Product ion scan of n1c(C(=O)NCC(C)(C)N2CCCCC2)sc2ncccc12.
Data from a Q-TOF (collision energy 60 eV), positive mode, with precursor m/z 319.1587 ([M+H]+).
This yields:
86.0967 / 11; 103.0299 / 6; 107.9909 / 9; 108.9861 / 3; 135.0020 / 100; 137.0172 / 17; 149.0168 / 4; 153.0132 / 3; 162.0124 / 7; 162.9969 / 19; 165.0494 / 3; 216.0598 / 3
Collision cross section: 177.3
